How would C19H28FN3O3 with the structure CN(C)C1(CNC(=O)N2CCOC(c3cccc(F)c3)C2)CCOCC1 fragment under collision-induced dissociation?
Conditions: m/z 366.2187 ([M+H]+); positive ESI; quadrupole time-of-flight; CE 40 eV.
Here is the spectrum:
182.099,1.00
208.078,0.45
97.066,0.32
321.161,0.15
164.088,0.13
291.152,0.09
180.083,0.07
190.067,0.06
72.046,0.05
162.073,0.05
138.073,0.05
70.030,0.04
147.062,0.04
225.104,0.04
96.082,0.04
139.056,0.03
185.130,0.03
303.150,0.02
123.062,0.02
137.065,0.02
Collision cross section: 187.8
